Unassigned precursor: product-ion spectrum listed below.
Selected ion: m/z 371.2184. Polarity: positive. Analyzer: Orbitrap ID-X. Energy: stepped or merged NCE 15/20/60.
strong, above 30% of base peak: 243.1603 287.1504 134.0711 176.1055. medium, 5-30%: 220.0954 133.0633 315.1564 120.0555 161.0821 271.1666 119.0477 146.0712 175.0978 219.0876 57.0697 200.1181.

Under [M+H]+, neutral M equals 371.2184 - 1.0073 = 370.2111 Da.
We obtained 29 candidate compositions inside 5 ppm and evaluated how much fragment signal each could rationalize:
C19H26N6O2 -1.6 ppm, 100%
C10H28FN10O2P -1.9 ppm, 79%
C11H28ClFN10O -2.4 ppm, 50%
C16H27FN6O3 -4.7 ppm, 49%
C17H25F3N6 +5.0 ppm, 69%
We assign C19H26N6O2, which fits the MS/MS peaks best (-1.6 ppm; RDBE = 10).
Main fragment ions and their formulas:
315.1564 C15H19N6O2+, loss of butene (C4H8)
271.1666 C14H19N6+, loss of C5H8O2 (Boc group as isobutene + CO2)
200.1181 C12H14N3+, loss of C7H13N3O2
57.0697 C4H9+, loss of C15H18N6O2; butyl cation
Which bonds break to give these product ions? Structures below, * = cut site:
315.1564 *OC(=O)N1CCN(c2cccc(-n3cc(C4CC4)nn3)n2)CC1
271.1666 *N1CCN(c2cccc(-n3cc(C4CC4)nn3)n2)CC1
57.0697 *C(C)(C)C
Final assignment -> tert-butyl 4-[6-(4-cyclopropyl-1H-1,2,3-triazol-1-yl)pyridin-2-yl]piperazine-1-carboxylate, C19H26N6O2, CC(C)(C)OC(=O)N1CCN(c2cccc(-n3cc(C4CC4)nn3)n2)CC1
